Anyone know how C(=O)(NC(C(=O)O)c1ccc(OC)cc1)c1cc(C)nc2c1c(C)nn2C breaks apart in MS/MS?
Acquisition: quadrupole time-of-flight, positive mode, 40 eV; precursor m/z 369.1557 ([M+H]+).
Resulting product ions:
peak_mz: 109.0653, 121.0652, 136.0763, 137.0600, 152.1071, 160.0870, 161.0949, 162.1028, 165.0551, 188.0824, 190.0973, 205.1089, 295.1557, 323.1511, 325.1661, 369.1557
RA: 7, 10, 3, 16, 7, 10, 13, 21, 14, 6, 5, 100, 5, 23, 4, 3
ion: C7H9O+, C8H9O+, C8H10NO+, C8H9O2+, -, C9H10N3+, -, C9H12N3+, C9H9O3+, C10H10N3O+, C10H12N3O+, C10H13N4O+, C17H19N4O+, C18H19N4O2+, C18H21N4O2+, C19H21N4O4+
